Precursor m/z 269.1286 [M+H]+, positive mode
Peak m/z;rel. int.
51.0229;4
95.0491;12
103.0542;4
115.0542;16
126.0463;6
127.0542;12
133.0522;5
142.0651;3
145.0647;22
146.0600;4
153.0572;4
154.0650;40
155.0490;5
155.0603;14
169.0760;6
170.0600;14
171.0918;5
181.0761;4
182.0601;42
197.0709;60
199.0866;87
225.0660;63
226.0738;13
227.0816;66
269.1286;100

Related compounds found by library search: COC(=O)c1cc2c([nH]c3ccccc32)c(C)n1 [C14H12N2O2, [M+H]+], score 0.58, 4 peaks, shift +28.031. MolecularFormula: C16H16N2O2. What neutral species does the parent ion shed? C3H6 (propene) to 227.0816. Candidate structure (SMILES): CC(C)Oc1ccccc1-c1cnc2c(c1)CC(=O)N2. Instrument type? Orbitrap ID-X, MSn scans merged into one pseudo-MS2. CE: stepped or merged NCE 20/40/45/60.
